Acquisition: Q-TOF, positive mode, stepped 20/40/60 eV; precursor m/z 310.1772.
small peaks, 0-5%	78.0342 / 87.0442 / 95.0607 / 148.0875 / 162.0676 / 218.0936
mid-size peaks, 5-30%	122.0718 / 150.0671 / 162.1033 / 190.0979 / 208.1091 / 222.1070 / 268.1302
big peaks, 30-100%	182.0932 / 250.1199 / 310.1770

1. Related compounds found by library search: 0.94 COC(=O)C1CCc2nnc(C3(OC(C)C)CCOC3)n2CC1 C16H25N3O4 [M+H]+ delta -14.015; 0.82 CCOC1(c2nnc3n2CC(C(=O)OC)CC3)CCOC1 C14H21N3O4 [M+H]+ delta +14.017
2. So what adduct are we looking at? [M+H]+
3. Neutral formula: C15H23N3O4
4. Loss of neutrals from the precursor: C3H6 (propene) to 268.1302
5. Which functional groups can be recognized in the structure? ester, methoxy
6. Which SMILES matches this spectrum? CC(C)OC1(c2nnc3n2CC(C(=O)OC)CC3)CCOC1
